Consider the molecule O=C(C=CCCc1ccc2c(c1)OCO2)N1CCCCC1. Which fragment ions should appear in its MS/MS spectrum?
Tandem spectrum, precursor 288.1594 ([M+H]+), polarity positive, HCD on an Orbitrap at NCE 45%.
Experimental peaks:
```
288.1596 (2) C17H22NO3+
138.0911 (27) C8H12NO+
135.0438 (100) C8H7O2+
112.0755 (2) C6H10NO+
86.0961 (9) C5H12N+
69.0696 (3) C5H9+
```
